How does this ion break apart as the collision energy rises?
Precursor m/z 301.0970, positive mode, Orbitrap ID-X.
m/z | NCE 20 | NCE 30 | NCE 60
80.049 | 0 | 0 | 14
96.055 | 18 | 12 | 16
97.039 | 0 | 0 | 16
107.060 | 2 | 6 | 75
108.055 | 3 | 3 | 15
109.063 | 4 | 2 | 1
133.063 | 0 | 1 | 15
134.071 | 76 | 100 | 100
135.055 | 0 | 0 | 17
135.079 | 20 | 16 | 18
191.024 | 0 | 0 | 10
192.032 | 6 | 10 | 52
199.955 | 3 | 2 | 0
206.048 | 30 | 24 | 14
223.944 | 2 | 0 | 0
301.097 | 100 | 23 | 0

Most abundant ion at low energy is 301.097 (C14H14ClN6+); at high energy it is 134.071 (C7H8N3+).
adduct	[M+H]+
fragments	206.048 C10H9ClN3+; 192.032 C9H7ClN3+; 191.024 C9H6ClN3+; 135.079 C7H9N3+; 134.071 C7H8N3+; 133.063 C7H7N3+; 108.055 C5H6N3+; 107.060 C6H7N2+
formula	C14H13ClN6
smiles	CN(c1ncc(C#N)cc1Cl)C1CN(c2cnccn2)C1
